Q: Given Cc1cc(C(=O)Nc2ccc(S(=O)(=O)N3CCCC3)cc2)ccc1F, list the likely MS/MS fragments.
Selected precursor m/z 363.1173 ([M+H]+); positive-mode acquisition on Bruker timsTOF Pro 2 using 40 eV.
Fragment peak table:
(93.0340, 4)|(109.0457, 10) [C7H6F+]|(137.0406, 100) [C8H6FO+]|(185.0651, 5)|(228.0826, 48) [C14H11FNO+]
CCS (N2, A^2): 192.0
